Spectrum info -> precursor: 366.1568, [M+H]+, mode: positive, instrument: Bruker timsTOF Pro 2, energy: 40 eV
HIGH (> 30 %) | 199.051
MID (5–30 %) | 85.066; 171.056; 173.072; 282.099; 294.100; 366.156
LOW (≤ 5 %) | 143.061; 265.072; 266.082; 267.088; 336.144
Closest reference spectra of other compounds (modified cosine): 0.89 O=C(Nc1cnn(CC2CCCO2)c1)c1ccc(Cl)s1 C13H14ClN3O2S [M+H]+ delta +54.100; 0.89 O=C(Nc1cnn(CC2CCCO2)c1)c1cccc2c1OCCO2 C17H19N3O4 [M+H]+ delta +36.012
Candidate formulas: C19H19N5O3 (+2.0 ppm), C13H27ClF3N3OS (-5.5 ppm), C14H27F4NOS2 (+6.9 ppm); 73 CHNOPSFCl formulas within 10 ppm
Which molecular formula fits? C19H19N5O3
Does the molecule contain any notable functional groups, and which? amide; benzene ring; pyrazole
Best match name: N-{1-[(oxolan-2-yl)methyl]-1H-pyrazol-4-yl}-3-(pyrazin-2-yloxy)benzamide
Can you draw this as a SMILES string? O=C(Nc1cnn(CC2CCCO2)c1)c1cccc(Oc2cnccn2)c1
